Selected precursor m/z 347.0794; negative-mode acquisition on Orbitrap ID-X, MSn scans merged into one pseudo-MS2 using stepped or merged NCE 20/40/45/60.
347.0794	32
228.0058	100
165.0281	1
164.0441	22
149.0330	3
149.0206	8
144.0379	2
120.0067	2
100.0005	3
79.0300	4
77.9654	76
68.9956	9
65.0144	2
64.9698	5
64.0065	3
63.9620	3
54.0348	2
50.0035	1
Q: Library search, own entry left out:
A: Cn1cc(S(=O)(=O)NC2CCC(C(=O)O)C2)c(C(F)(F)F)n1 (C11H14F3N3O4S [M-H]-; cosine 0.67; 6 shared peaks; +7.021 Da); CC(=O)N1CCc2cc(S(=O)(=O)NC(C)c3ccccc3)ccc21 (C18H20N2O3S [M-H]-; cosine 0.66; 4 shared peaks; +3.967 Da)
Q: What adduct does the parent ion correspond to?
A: [M-H]-
Q: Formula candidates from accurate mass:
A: C13H15F3N4O2S (-0.3 ppm), C15H19ClF2N2OS (-2.3 ppm), C16H14F2N4OS (+3.0 ppm), C8H19ClFN6O4P (-3.2 ppm); 51 CHNOPSFCl formulas within 5 ppm
Q: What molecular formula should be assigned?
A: C13H15F3N4O2S
Q: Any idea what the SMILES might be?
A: Cn1nc(C(F)(F)F)cc1S(=O)(=O)NCCCc1ccccn1
